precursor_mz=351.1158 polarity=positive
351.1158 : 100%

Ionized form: [M+H]+. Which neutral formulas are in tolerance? C10H22ClF2N4O3P (-0.3 ppm), C20H18N2O2S (-1.1 ppm), C8H18F3N6O4P (+1.7 ppm), C9H23FN4O5S2 (-2.5 ppm), C14H24Cl2N4S (-3.9 ppm); 47 CHNOPSFCl formulas within 5 ppm. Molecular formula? C20H18N2O2S. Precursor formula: C20H19N2O2S+. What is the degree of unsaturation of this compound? 13. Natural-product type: Shikimates and Phenylpropanoids / Coumarins / Simple coumarins. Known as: Coumarin 6. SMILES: CCN(CC)c1ccc2cc(-c3nc4ccccc4s3)c(=O)oc2c1. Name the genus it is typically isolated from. Ferula. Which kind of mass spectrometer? Orbitrap ID-X. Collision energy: 20% (normalized).
